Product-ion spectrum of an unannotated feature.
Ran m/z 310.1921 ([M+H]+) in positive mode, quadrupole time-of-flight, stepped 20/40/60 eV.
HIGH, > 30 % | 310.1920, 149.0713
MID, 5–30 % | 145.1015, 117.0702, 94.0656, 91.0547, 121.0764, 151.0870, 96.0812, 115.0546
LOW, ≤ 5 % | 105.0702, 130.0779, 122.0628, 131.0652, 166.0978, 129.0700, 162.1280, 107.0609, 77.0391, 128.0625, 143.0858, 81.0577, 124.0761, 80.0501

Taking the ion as [M+H]+, the neutral mass is 310.1921 - 1.0073 = 309.1848 Da.
16 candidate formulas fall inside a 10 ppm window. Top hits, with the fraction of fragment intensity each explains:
C16H24FN3O2 -1.4 ppm, 93%
C19H23N3O +2.3 ppm, 93%
C12H20FN9 +7.3 ppm, 60%
C16H27N3OS -8.6 ppm, 93%
Result: C19H23N3O (+2.3 ppm, RDBE 10). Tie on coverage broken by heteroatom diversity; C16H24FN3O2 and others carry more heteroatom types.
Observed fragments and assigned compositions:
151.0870 C8H11N2O+, loss of C11H13N
149.0713 C8H9N2O+, loss of C11H15N
145.1015 C11H13+, loss of C8H11N3O
121.0764 C7H9N2+, loss of C12H15NO
117.0702 C9H9+, loss of C10H15N3O
94.0656 C6H8N+, loss of C13H16N2O
91.0547 C7H7+, loss of C12H17N3O; benzyl/tropylium
These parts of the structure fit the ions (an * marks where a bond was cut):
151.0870 *C(=O)c1cncnc1C(C)C
149.0713 *C(=O)c1cncnc1C(C)C
145.1015 *CC1(C)Cc2ccccc2C1
121.0764 *c1cncnc1C(C)C
The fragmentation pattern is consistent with c12ccccc1CC(C)(CNC(=O)c1cncnc1C(C)C)C2, formula C19H23N3O.
